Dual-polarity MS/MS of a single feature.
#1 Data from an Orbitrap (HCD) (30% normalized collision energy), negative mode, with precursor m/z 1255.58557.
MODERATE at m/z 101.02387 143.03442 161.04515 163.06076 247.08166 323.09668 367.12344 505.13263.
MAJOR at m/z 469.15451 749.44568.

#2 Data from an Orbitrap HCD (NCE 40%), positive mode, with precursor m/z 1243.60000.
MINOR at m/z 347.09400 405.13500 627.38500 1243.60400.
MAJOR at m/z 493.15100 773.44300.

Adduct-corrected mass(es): 1220.6162 from 1255.58557 as [M+Cl]-, 1220.6108 from 1243.60000 as [M+Na]+.
1. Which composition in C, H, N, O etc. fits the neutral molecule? C59H96O26
2. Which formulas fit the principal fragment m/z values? from the [M+Na]+ precursor, 773.44300 C41H66NaO12+
3. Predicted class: Prenol lipids / Terpene glycosides
4. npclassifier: Terpenoids / Triterpenoids / Lupane triterpenoids
5. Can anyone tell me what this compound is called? Anemoside B4
6. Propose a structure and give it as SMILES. C=C(C)C1CCC2(C(=O)OC3OC(COC4OC(CO)C(OC5OC(C)C(O)C(O)C5O)C(O)C4O)C(O)C(O)C3O)CCC3(C)C(CCC4C5(C)CCC(OC6OCC(O)C(O)C6OC6OC(C)C(O)C(O)C6O)C(C)(CO)C5CCC43C)C12
